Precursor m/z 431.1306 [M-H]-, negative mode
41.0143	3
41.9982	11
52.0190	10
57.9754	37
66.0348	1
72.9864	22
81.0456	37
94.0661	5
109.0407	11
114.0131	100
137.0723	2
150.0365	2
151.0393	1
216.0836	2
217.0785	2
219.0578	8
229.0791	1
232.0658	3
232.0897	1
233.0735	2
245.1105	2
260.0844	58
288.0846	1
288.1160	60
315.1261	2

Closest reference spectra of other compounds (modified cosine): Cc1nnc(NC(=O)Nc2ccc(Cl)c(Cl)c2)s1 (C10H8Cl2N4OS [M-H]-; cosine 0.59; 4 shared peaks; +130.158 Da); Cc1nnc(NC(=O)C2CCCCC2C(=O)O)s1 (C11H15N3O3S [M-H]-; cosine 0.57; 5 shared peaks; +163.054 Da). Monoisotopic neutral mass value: 432.1380. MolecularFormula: C19H21FN6O3S. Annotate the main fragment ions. 288.1160 C15H15FN3O2-, 260.0844 C13H11FN3O2-, 219.0578 C11H8FN2O2-, 114.0131 C3H4N3S-, 109.0407 C5H5N2O-, 81.0456 C4H5N2-, 52.0190 C3H2N-, 41.9982 CNO-. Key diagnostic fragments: 41.9982 = cyanate. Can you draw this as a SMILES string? Cc1nnc(NC(=O)CN2CCC3(CC2)NC(=O)N(Cc2ccc(F)cc2)C3=O)s1. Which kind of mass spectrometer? Orbitrap ID-X. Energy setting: 60% (normalized).
